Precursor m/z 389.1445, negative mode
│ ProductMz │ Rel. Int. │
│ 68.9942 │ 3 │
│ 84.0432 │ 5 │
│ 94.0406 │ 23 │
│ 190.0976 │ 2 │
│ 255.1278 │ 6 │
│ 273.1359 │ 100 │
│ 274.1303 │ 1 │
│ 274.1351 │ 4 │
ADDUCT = [M+HCOO]-
NEUTRAL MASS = 344.1460
FORMULA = C15H19F3N4O2
SMILES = O=C(C1CCN(c2cnccn2)CC1)N1CCC(O)(C(F)(F)F)C1
NAME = 1-[1-(pyrazin-2-yl)piperidine-4-carbonyl]-3-(trifluoromethyl)pyrrolidin-3-ol
INSTRUMENT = Bruker timsTOF Pro 2
COLLISION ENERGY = 40 eV
CCS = 186.2
